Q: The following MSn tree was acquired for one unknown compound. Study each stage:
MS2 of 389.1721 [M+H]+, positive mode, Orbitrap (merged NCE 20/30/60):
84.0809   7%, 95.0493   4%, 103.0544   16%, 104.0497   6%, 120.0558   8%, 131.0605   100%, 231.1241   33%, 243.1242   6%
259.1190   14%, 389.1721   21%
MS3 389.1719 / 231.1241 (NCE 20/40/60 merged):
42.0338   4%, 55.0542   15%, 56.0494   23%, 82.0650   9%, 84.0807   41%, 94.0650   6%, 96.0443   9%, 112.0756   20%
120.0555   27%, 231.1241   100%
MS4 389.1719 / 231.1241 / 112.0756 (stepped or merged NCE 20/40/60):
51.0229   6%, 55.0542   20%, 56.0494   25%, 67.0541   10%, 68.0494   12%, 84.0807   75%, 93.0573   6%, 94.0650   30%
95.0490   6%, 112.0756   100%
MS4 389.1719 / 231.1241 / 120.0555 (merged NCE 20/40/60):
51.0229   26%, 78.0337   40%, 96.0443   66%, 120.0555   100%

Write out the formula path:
C21H21N6O2+, minus C9H6N2O gives C12H15N4O+, minus C6H5N3 gives C6H10NO+
C21H21N6O2+, minus C9H6N2O gives C12H15N4O+, minus C6H9NO gives C6H6N3+
Q: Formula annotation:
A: C21H20N6O2
Q: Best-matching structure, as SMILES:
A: O=C(Cn1ncc2ccccc21)N1CCC(c2nc(-c3ccccn3)no2)CC1
